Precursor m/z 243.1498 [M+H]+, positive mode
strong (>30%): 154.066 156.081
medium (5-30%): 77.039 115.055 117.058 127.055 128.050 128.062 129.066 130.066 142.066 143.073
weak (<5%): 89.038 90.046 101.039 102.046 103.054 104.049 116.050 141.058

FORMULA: C15H18N2O
SMILES: CCCNC(=O)CCc1ccnc2ccccc12
INSTRUMENT: Bruker timsTOF Pro 2
COLLISION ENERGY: 60 eV
CCS: 159.2
